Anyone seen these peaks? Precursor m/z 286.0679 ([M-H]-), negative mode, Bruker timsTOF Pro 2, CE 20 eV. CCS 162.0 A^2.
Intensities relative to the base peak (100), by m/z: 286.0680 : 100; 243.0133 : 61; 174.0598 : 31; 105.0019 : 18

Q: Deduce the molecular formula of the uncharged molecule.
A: C13H18ClNO2S
Q: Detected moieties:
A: sulfonamide; benzene ring; aryl chloride
Q: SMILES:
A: CC(C)C(NS(=O)(=O)C1CC1)c1ccccc1Cl
